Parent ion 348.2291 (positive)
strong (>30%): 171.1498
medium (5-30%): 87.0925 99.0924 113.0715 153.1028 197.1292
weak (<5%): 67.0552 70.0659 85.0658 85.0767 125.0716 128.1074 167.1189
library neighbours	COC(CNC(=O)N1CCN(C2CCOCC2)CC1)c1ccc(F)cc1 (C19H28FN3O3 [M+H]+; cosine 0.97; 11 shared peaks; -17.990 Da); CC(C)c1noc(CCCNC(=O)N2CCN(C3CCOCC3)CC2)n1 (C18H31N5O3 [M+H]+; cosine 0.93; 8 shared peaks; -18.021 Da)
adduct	[M+H]+
candidate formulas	C19H29N3O3 (+2.7 ppm), C9H27F2N9O3 (+3.8 ppm), C14H30ClN7O (+5.1 ppm), C14H29F4N3O2 (+6.4 ppm), C24H29NO (-8.9 ppm); 20 CHNOPSFCl formulas within 10 ppm
formula	C19H29N3O3
fragments	171.1498 C9H19N2O+, 99.0924 C5H11N2+, 87.0925 C4H11N2+
smiles	COC(CNC(=O)N1CCN(C2CCOCC2)CC1)c1ccccc1
name	N-(2-methoxy-2-phenylethyl)-4-(oxan-4-yl)piperazine-1-carboxamide
instrument	Bruker timsTOF Pro 2
collision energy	40 eV
ccs	182.2
